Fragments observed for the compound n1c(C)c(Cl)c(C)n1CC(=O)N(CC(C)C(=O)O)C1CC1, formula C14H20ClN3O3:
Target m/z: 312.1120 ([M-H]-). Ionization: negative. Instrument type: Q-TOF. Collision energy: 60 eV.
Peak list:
> 30 %: 129.023 [C5H6ClN2-],142.088 [C7H12NO2-]. 5–30 %: 73.029 [C3H5O2-],87.045 [C4H7O2-],114.056 [C5H8NO2-],143.038 [C6H8ClN2-].
CCS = 175.8
